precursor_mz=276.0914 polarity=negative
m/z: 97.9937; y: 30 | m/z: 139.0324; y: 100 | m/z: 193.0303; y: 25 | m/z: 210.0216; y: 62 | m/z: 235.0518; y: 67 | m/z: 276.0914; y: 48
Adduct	[M-H]-
Formula	C12H15N5OS
Fragments	235.0518 C9H9N5OS-; 139.0324 C6H7N2S-; 97.9937 C3H2N2S-
Smiles	Cn1nccc1CNC(=O)c1cnc(NC2CC2)s1
Instrument	Orbitrap ID-X
Collision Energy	30% (normalized)
